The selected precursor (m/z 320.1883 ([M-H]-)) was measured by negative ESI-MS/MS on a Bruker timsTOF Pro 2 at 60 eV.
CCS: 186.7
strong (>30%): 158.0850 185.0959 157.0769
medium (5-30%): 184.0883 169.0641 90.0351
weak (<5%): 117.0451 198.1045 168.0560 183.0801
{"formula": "C19H23N5", "groups": "aniline nitrogen; benzene ring; imidazole; pyrazole", "name": "N-[(3-cyclopropyl-1-methyl-1H-pyrazol-4-yl)methyl]-3-(4,5-dimethyl-1H-imidazol-2-yl)aniline", "smiles": "Cc1nc(-c2cccc(NCc3cn(C)nc3C3CC3)c2)[nH]c1C"}
